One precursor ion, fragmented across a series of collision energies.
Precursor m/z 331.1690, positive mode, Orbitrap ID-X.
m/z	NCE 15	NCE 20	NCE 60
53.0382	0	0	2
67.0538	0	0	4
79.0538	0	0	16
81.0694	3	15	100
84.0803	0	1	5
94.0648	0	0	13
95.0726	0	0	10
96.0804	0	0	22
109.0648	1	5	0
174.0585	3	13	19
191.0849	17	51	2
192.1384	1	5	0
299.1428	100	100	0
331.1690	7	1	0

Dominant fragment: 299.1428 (C14H23N2O3S+) at low energy, 81.0694 (C6H9+) at high energy.
{"adduct": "[M+H]+", "fragments": "299.1428 C14H23N2O3S+; 191.0849 C7H15N2O2S+; 174.0585 C7H12NO2S+; 96.0804 C6H10N+; 95.0726 C6H9N+; 94.0648 C6H8N+; 81.0694 C6H9+; 79.0538 C6H7+", "formula": "C15H26N2O4S", "smiles": "COC1(CNC(=O)C2CC=CCC2)CCN(S(C)(=O)=O)CC1"}
